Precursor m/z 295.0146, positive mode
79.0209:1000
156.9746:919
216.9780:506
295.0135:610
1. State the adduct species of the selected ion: [M+Na]+
2. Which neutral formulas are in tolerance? C13H8N2O3S (-0.7 ppm), C6H11ClFN4O3P (+4.6 ppm), C10H9FN2O4S (-4.9 ppm); 25 CHNOPSFCl formulas within 5 ppm
3. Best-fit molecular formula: C13H8N2O3S
4. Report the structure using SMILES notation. O=C(O)c1cnc2scc(-c3ccccc3)n2c1=O
5. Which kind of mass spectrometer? Orbitrap ID-X
6. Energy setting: NCE 30
